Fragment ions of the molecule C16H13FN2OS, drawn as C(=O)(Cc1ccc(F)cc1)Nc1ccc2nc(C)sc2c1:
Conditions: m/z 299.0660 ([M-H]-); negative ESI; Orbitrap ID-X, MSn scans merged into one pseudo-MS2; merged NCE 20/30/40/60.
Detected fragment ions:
41.0031 | 0.03 (C2HO-); 41.9984 | 0.06 (CNO-); 109.0456 | 0.61 (C7H6F-); 117.0459 | 0.02; 135.0251 | 0.21 (C8H4FO-); 136.0226 | 0.03 (C7H6NS-); 163.0334 | 0.22 (C8H7N2S-); 189.0127 | 0.34 (C9H5N2OS-); 299.0651 | 1.00 (C16H12FN2OS-)
